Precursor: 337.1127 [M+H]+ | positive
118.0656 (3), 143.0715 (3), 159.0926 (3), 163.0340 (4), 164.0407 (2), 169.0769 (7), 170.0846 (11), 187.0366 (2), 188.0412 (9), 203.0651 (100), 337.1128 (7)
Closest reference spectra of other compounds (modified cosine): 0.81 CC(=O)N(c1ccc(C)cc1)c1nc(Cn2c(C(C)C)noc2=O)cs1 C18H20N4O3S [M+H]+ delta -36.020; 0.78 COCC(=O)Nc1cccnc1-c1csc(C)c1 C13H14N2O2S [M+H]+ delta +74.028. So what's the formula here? C18H16N4OS. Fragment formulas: 203.0651 C11H11N2S+, 188.0412 C10H8N2S+. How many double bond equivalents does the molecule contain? 13. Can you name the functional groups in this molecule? aniline nitrogen, nitrile, benzene ring, pyridine, thiazole. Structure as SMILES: Cc1ccccc1Nc1nc(Cn2ccc(C)c(C#N)c2=O)cs1. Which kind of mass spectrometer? Bruker timsTOF Pro 2. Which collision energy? 20/40/60 eV combined. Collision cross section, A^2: 176.9.
